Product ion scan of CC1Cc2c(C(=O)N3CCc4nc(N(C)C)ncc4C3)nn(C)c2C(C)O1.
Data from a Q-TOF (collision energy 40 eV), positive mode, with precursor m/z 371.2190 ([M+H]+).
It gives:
135.0924:13[C8H11N2+] 147.0799:11 149.0718:21[C8H9N2O+] 150.1035:23[C8H12N3+] 162.1033:100[C9H12N3+] 193.0977:56[C10H13N2O2+] 309.1824:3[C17H21N6+]
